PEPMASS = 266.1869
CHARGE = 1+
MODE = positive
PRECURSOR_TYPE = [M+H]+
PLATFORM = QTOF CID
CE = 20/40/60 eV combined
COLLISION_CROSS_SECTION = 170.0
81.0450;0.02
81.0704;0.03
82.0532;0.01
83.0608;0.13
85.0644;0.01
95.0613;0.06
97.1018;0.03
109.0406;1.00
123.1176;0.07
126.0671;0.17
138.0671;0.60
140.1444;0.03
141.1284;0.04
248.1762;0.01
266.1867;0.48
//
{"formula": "C14H23N3O2", "smiles": "Cn1nccc1C(=O)NCC1CCOC1C(C)(C)C", "name": "N-{[(2S,3R)-2-tert-butyloxolan-3-yl]methyl}-1-methyl-1H-pyrazole-5-carboxamide"}
